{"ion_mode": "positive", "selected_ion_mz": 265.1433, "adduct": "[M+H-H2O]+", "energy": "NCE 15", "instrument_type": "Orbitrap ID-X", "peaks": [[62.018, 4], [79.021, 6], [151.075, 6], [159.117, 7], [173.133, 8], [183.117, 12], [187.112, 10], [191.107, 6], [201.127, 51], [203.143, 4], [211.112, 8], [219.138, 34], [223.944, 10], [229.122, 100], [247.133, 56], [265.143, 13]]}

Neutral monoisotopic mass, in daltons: 282.1467
Identify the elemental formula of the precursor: C15H21O4+
What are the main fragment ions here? 247.133 C15H19O3+; 229.122 C15H17O2+; 219.138 C14H19O2+; 201.127 C14H17O+; 183.117 C14H15+
Which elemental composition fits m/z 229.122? C15H17O2+
What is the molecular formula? C15H22O5
Substructures: carboxylic acid; lactone; alcohol
Structure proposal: C=C1C(=O)OC2C1CCC(C)C(CCC(=O)O)C2(C)O
